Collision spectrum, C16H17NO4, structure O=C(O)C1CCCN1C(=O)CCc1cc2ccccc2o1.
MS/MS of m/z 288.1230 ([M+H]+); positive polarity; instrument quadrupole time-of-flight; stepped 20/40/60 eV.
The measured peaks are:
ions <- data.frame(masses = c(70.0668, 77.0397, 103.0552, 116.0716, 131.0501, 242.1183, 288.1241),
  heights = c(19, 5, 7, 58, 100, 13, 27),
  ann = c("C4H8N+", "C6H5+", "C8H7+", "C5H10NO2+", "C9H7O+", "C15H16NO2+", "C16H18NO4+"))
